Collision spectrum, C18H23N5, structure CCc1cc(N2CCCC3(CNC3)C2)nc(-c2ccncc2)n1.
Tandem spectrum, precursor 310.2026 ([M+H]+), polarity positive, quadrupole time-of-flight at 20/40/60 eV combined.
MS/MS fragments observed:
105.045 9
110.097 8
131.061 4
186.100 5
201.113 6
213.114 9
225.114 8
227.129 19
279.161 6
281.176 49
283.191 11
310.203 100
Ion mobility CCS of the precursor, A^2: 181.9
